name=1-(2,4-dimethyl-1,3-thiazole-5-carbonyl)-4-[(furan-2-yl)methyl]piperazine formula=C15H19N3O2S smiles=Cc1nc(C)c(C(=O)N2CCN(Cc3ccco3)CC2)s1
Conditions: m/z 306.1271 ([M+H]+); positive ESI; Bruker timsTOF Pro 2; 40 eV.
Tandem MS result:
(81.034, 1.00) C5H5O+
(112.022, 0.11) C5H6NS+
(140.017, 0.15) C6H6NOS+
